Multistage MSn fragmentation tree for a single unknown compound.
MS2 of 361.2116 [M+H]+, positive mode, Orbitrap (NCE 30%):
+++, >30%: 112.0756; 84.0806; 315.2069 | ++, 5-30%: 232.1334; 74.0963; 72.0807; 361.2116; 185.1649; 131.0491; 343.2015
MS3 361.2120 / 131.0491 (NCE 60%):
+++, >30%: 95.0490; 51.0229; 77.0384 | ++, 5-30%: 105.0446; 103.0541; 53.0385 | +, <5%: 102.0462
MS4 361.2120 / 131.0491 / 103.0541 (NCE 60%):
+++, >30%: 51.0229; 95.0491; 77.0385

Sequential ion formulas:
C20H29N2O4+, minus C11H22N2O3 gives C9H7O+, minus CO gives C8H7+
Formula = C20H28N2O4
Smiles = CC(C)N(C)C(=O)C1CCN(C(=O)CCc2ccc(C(=O)O)cc2)CC1
